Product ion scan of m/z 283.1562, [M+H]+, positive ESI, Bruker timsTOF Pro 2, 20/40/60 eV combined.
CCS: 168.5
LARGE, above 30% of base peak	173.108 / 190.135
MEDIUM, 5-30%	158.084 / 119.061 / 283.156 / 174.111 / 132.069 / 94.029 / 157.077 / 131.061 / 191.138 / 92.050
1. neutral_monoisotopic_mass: 282.1481
2. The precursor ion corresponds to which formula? C16H19N4O+
3. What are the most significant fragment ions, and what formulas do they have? 190.135 C11H16N3+, 173.108 C11H13N2+, 158.084 C10H10N2+, 132.069 C8H8N2+, 119.061 C7H7N2+
4. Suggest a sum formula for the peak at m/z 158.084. C10H10N2+
5. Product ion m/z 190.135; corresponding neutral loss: C5H3NO
6. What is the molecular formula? C16H18N4O
7. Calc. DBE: 10
8. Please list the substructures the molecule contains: amide, benzene ring, imidazole
9. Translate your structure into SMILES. CC(C)C(NC(=O)c1ccc[nH]1)c1nc2ccccc2[nH]1
10. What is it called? N-[1-(1H-1,3-benzodiazol-2-yl)-2-methylpropyl]-1H-pyrrole-2-carboxamide
